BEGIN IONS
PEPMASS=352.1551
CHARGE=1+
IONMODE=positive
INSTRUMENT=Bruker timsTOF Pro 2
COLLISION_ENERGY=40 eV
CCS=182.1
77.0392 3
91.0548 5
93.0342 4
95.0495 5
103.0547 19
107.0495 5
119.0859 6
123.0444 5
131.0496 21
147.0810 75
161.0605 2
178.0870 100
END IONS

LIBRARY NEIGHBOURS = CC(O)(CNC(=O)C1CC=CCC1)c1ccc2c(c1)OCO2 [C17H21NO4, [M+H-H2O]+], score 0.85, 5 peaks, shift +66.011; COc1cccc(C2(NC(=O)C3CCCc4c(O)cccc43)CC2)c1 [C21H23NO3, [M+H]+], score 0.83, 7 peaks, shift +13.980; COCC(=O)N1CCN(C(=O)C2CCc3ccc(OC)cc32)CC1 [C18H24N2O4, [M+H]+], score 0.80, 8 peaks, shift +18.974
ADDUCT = [M+H]+
FORMULA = C21H21NO4
FRAGMENTS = 178.0870 C10H12NO2+, 147.0810 C10H11O+, 131.0496 C9H7O+
GROUPS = amide, phenol, benzene ring
SMILES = O=C(NC1(c2ccc3c(c2)OCO3)CC1)C1CCCc2c(O)cccc21
